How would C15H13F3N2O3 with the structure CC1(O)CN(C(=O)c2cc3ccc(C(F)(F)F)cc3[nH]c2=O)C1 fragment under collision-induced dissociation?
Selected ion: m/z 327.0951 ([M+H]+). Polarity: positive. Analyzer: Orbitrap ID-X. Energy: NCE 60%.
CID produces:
m/z: 70.065 Int.: 0.06
m/z: 88.075 Int.: 0.03
m/z: 164.030 Int.: 0.03
m/z: 184.037 Int.: 1.00
m/z: 196.037 Int.: 0.23
m/z: 214.047 Int.: 0.06
m/z: 240.027 Int.: 0.08
m/z: 258.037 Int.: 0.46
